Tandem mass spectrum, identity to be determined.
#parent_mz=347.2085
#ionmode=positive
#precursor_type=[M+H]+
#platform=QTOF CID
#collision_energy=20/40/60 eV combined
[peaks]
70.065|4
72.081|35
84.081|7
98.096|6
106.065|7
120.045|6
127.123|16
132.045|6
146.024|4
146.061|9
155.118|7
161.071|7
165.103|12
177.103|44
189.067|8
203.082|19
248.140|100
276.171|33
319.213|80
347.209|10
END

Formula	C18H26N4O3
Smiles	CCNC(=O)c1cccc(NC(=O)CN2CCCNC(=O)C2CC)c1
